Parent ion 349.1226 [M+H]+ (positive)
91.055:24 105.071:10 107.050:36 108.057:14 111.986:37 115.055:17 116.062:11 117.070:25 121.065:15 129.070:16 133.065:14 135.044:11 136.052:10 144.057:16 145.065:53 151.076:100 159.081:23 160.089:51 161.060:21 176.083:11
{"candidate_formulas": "C15H14F2N6O2 (+2.0 ppm), C17H20N2O4S (+2.7 ppm), C10H15ClF2N10 (+4.4 ppm), C18H13FN6O (+5.3 ppm), C14H22ClFN4OS (-9.7 ppm); 95 CHNOPSFCl formulas within 10 ppm", "formula": "C17H20N2O4S", "smiles": "COc1ccc(C2CCCN2Cc2nc(C(=O)O)cs2)cc1OC", "instrument": "Bruker timsTOF Pro 2", "collision_energy": "60 eV", "ccs": "181.7"}
